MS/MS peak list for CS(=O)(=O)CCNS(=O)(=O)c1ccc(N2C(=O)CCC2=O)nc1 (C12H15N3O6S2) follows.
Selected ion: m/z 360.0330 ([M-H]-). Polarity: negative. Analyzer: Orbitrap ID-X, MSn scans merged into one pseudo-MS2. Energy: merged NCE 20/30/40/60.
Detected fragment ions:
idx,M/Z,relative abundance,label
1,41.9984,7,CNO-
2,44.9977,8,
3,63.9621,44,O2S-
4,77.9655,20,NO2S-
5,77.9780,24,CH2O2S-
6,78.9854,81,CH3O2S-
7,79.9570,6,O3S-
8,79.9811,4,H2NO2S-
9,93.0012,46,C2H5O2S-
10,98.0248,14,C4H4NO2-
11,134.0360,34,
12,146.0723,4,
13,172.0185,5,C5H6N3O2S-
14,174.0434,6,
15,190.0384,5,
16,190.0622,23,
17,254.0238,100,C9H8N3O4S-
18,266.0236,5,C10H8N3O4S-
19,360.0324,86,C12H14N3O6S2-
